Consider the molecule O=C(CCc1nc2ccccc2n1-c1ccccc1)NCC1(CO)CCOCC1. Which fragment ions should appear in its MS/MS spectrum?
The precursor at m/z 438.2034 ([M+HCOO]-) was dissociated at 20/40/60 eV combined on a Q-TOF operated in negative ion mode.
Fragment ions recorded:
438.2042[0.02]; 392.1975[1.00]; 247.0878[0.14]; 221.1083[0.45]; 219.0920[0.07]; 130.0530[0.14]
CCS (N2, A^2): 206.8
